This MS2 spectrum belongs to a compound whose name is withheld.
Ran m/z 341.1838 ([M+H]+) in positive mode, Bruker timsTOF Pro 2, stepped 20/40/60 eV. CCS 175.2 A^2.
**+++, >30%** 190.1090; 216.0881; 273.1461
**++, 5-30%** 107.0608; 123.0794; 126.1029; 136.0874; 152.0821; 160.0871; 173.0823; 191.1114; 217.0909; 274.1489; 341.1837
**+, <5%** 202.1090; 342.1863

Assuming [M+H]+, subtracting the adduct gives 341.1838 - 1.0073 = 340.1765 Da for the neutral.
Q: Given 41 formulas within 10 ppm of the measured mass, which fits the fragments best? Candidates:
C16H20N8O +1.5 ppm, 90%
C16H28N4S2 +2.9 ppm, 63%
C15H24N4O5 +5.4 ppm, 69%
Fragments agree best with C16H20N8O, which has 11 rings plus double bonds and a +1.5 ppm error.
Diagnostic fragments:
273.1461 C13H17N6O+, loss of C3H4N2
216.0881 C10H10N5O+, loss of C6H11N3
190.1090 C9H12N5+, loss of C7H9N3O
152.0821 C7H10N3O+, loss of C9H11N5
107.0608 C6H7N2+, loss of C10H14N6O
These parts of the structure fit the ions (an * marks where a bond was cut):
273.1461 *CCCNC(=O)Nc1ccnn1-c1nc(C)cc(C)n1
216.0881 *C(=O)Nc1ccnn1-c1nc(C)cc(C)n1
190.1090 *Nc1ccnn1-c1nc(C)cc(C)n1
152.0821 *C(=O)NCCCn1ccnc1
Verdict: 3-[1-(4,6-dimethylpyrimidin-2-yl)-1H-pyrazol-5-yl]-1-[3-(1H-imidazol-1-yl)propyl]urea, formula C16H20N8O, SMILES Cc1cc(C)nc(-n2nccc2NC(=O)NCCCn2ccnc2)n1.
Similar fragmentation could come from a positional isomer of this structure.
